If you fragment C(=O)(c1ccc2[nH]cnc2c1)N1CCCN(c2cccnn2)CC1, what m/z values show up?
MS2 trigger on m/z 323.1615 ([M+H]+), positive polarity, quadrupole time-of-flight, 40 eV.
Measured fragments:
peak_mz    RA         Annotation
================================
117.046    0.18       C7H5N2+
136.088    0.06       C7H10N3+
145.040    1.00       C8H5N2O+
179.130    0.08       C9H15N4+
Ion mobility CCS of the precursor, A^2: 173.1
